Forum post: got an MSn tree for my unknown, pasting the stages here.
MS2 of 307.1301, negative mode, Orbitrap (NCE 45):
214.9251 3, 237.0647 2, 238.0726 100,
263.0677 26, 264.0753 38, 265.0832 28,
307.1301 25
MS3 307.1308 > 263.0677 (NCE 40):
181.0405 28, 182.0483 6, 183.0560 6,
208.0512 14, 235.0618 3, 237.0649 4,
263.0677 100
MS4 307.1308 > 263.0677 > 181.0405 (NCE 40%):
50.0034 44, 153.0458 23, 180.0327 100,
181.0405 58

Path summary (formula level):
C16H15N6O- -(C3H8)-> C13H7N6O-
adduct	[M-H]-
formula	C16H16N6O
class	Organoheterocyclic compounds > Indoles and derivatives > Hydroxyindoles
smiles	CC(C)n1nc(-c2cc3cc(O)ccc3[nH]2)c2c(N)ncnc21
